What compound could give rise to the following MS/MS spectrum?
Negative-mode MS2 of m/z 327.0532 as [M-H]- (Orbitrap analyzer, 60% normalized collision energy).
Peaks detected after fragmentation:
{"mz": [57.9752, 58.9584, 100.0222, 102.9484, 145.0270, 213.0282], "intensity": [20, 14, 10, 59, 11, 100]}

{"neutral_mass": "328.0606", "precursor_ion": "C13H10F3N4OS-", "formula": "C13H11F3N4OS", "smiles": "FC(F)(F)c1cccc(C(=O)Nc2nnc3n2CCCS3)c1"}
